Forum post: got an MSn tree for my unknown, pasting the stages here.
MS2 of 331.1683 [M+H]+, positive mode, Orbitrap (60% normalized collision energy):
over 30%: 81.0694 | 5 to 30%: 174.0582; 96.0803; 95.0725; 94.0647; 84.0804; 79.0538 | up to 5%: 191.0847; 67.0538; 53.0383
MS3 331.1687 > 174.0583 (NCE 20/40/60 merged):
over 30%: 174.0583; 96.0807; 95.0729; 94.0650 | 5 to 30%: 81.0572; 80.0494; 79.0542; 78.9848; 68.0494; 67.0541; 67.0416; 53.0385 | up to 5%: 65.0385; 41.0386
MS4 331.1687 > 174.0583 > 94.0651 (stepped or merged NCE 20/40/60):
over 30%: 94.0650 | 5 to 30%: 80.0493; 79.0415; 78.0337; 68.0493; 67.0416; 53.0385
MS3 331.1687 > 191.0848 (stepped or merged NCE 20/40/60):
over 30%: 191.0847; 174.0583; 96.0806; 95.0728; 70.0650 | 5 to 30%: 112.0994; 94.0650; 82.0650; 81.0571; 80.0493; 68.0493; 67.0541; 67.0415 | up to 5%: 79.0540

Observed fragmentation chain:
C15H27N2O4S+ -(C8H15NO2)-> C7H12NO2S+ -(CH4O2S)-> C6H8N+
C15H27N2O4S+ -(C8H12O2)-> C7H15N2O2S+
Formula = C15H26N2O4S
Smiles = COC1(CNC(=O)C2CC=CCC2)CCN(S(C)(=O)=O)CC1
